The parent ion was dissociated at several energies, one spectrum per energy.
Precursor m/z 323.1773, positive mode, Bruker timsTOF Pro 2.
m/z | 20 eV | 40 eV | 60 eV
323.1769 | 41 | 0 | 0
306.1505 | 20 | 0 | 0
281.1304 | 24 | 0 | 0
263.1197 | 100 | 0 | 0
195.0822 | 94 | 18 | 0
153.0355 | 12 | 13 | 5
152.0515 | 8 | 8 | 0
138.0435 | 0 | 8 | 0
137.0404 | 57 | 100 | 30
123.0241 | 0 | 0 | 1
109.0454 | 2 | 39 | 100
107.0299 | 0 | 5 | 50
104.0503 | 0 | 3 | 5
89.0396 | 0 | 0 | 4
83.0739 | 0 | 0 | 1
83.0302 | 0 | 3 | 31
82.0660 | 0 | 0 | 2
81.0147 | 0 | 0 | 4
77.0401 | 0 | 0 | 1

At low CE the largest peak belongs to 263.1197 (C14H16FN2O2+); by high CE, 109.0454 (C7H6F+) is largest.
1. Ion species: [M+H]+
2. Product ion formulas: 306.1505 C17H21FNO3+; 281.1304 C14H18FN2O3+; 263.1197 C14H16FN2O2+; 195.0822 C11H12FO2+; 153.0355 C8H6FO2+; 137.0404 C8H6FO+; 109.0454 C7H6F+; 107.0299 C7H4F+
3. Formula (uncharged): C17H23FN2O3
4. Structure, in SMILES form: CC(C)OCc1cc(C(=O)NC2CCC(=O)NC2C)ccc1F
5. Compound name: 4-fluoro-N-(2-methyl-6-oxopiperidin-3-yl)-3-[(propan-2-yloxy)methyl]benzamide
